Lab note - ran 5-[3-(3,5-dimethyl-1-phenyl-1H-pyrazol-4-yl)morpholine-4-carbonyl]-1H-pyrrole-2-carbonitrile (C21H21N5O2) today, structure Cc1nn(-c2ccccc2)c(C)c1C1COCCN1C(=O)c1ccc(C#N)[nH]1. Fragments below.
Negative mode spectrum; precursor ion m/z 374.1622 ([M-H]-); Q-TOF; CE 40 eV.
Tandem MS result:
89.0133 <2.4>(C5HN2-) 90.0215 <10.8>(C5H2N2-) 91.0293 <100.0>(C5H3N2-) 104.0367 <2.8>(C6H4N2-)
116.0252 <2.8>(C6H2N3-) 118.0166 <6.0> 130.0405 <6.7>(C7H4N3-) 135.0196 <38.9>
142.0659 <8.0>(C10H8N-) 160.0514 <30.9>(C8H6N3O-) 178.0616 <5.0>(C8H8N3O2-) 213.1029 <5.5>(C13H13N2O-)
326.1406 <3.0>(C20H16N5-) 330.1359 <4.6>(C19H16N5O-) 344.1512 <5.3>(C20H18N5O-) 374.1615 <13.2>(C21H20N5O2-)
